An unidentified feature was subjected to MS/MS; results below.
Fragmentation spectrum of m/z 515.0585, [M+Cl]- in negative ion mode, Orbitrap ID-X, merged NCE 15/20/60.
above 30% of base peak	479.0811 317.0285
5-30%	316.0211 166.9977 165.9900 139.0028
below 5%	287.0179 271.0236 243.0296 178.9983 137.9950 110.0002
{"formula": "C21H20O13", "groups": "phenol; alcohol; glycoside; benzene ring", "smiles": "O=c1c(O)c(-c2ccc(O)c(O)c2)oc2cc(OC3OC(CO)C(O)C(O)C3O)c(O)c(O)c12", "name": "Quercetagitrin"}
